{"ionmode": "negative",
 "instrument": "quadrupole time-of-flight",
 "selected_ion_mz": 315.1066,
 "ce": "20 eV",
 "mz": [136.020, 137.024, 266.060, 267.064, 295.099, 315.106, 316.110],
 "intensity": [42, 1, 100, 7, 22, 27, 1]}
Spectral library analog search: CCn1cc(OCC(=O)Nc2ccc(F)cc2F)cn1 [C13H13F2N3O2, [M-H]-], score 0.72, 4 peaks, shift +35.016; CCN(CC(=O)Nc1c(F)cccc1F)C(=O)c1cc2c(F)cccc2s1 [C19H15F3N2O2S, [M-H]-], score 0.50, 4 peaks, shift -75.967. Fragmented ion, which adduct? [M-H]-. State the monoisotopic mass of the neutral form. 316.1136. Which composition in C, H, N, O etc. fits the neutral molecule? C16H14F2N4O. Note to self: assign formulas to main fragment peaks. 295.099 C16H12FN4O-, 266.060 C14H7FN4O-, 136.020 C7H3FNO-. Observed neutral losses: FH (hydrogen fluoride) to 295.099. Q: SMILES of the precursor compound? CCN(CC(=O)Nc1c(F)cccc1F)c1ccc(C#N)nc1.
